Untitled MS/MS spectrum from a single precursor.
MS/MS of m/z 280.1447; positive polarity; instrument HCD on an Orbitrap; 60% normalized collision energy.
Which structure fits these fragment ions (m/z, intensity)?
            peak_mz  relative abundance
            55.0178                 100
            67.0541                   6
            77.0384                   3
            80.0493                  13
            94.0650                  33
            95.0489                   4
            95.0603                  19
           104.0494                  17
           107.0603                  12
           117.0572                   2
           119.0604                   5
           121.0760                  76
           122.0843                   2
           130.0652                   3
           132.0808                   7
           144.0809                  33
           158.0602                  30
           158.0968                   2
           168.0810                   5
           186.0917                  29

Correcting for [M+H]+, the parent compound comes out at 280.1447 - 1.0073 = 279.1374 Da.
Formula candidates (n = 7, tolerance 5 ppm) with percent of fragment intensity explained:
C17H17N3O +0.9 ppm, 100%
C7H15F2N9O +2.4 ppm, 94%
C14H18FN3O2 -3.2 ppm, 99%
Result: C17H17N3O (+0.9 ppm, RDBE 11). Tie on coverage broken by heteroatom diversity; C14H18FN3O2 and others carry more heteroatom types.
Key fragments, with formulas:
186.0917 C12H12NO+, loss of C5H6N2
158.0602 C10H8NO+, loss of C7H10N2
144.0809 C10H10N+, loss of C7H8N2O
121.0760 C7H9N2+, loss of C10H9NO
95.0603 C5H7N2+, loss of C12H11NO
94.0650 C6H8N+, loss of C11H10N2O
55.0178 C3H3O+, loss of C14H15N3
Verdict: Ramosetron, formula C17H17N3O, SMILES Cn1cc(C(=O)C2CCc3nc[nH]c3C2)c2ccccc21.
